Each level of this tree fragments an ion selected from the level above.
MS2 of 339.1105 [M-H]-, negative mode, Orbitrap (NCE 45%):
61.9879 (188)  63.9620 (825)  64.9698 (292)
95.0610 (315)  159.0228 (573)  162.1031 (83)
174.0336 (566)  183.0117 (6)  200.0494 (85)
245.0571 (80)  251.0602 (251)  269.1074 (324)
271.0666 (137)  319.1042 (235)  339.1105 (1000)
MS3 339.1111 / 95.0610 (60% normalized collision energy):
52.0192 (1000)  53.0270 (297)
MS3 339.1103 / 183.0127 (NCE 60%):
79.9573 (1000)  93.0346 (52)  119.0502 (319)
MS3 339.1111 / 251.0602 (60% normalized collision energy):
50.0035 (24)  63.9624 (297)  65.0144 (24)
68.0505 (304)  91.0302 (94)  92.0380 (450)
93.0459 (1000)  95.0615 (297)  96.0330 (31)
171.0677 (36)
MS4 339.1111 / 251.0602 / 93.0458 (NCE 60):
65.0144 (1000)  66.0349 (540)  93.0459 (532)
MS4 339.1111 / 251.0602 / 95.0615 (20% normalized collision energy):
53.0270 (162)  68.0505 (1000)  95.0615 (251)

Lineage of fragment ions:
C12H18F3N4O2S-, minus C7H11F3N2O2S gives C5H7N2-
Q: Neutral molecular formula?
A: C12H19F3N4O2S
Q: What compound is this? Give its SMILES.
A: Cc1cnn(C)c1S(=O)(=O)NC1CCN(CC(F)(F)F)CC1
